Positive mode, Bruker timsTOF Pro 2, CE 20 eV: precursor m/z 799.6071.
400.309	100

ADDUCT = [2M+H]+
FORMULA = C23H37N5O
FRAGMENTS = 400.309 C23H38N5O+
